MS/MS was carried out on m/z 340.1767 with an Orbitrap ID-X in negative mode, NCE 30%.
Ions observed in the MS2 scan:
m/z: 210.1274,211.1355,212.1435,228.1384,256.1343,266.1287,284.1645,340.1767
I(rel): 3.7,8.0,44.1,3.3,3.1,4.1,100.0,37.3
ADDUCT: [M-H]-
FORMULA: C18H23N5O2
GROUPS: ester; benzene ring
SMILES: CCOC(=O)C1=C(C)Nc2nnnn2C1c1ccc(C(C)(C)C)cc1
